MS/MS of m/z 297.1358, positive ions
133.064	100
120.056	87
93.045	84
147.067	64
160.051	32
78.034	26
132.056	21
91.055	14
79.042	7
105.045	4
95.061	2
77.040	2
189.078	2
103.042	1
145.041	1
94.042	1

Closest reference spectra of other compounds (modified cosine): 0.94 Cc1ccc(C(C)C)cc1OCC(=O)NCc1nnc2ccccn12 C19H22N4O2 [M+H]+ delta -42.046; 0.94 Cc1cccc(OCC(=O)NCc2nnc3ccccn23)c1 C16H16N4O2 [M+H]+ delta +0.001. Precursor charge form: [M+H]+. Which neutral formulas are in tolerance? C15H21ClN2O2 (-2.1 ppm), C16H16N4O2 (+4.0 ppm), C16H24OS2 (+5.6 ppm), C13H20ClF3N2 (+6.1 ppm); 30 CHNOPSFCl formulas within 10 ppm. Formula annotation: C16H16N4O2. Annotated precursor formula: C16H17N4O2+. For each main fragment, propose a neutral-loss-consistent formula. 160.051 C8H6N3O+; 147.067 C7H7N4+; 133.064 C9H9O+; 132.056 C7H6N3+; 120.056 C6H6N3+. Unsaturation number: 11. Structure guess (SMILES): Cc1ccccc1OCC(=O)NCc1nnc2ccccn12. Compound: 2-(2-methylphenoxy)-N-({[1,2,4]triazolo[4,3-a]pyridin-3-yl}methyl)acetamide. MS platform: Bruker timsTOF Pro 2. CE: 60 eV. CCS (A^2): 167.9.
